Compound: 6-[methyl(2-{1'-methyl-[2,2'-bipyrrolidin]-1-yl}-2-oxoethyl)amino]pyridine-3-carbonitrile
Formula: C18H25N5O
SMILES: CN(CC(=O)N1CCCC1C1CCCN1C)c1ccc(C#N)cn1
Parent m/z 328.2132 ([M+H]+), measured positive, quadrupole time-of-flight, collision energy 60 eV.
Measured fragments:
strong (>30%): 146.0723 [C8H8N3+]
medium (5-30%): 103.0298 [C6H3N2+] 105.0456 [C6H5N2+] 119.0612 [C7H7N2+] 120.0576 [C6H6N3+]
weak (<5%): 76.0189 [C5H2N+] 84.0811 [C5H10N+] 117.0456 [C7H5N2+] 124.1129 [C8H14N+] 129.0459 [C8H5N2+] 144.0565 [C8H6N3+]
Collision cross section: 178.1
